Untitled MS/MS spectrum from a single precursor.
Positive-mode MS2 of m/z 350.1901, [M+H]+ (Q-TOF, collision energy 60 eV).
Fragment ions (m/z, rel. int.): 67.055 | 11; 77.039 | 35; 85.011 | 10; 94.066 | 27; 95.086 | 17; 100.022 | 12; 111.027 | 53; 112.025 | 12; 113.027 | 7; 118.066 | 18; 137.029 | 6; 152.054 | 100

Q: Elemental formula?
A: C18H27N3O2S
Q: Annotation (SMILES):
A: Cc1nc(C2CCCN2C(=O)NC2CCCC23CCOCC3)cs1
